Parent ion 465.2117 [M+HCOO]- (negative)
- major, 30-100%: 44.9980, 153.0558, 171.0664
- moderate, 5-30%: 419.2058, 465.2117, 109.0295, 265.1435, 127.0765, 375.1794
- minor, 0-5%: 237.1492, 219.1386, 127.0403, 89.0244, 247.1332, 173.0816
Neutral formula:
C23H32O7
Substructures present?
ester, lactone, alcohol
Deduced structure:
OC(C)C(O)C=CC=CC(=O)OC1C=C2COC(=O)C2(O)C2(C)CCCC(C)(C)C12
Substance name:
threo-6'-Hydroxyustusolate C
MS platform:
Orbitrap ID-X
CE:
NCE 15%
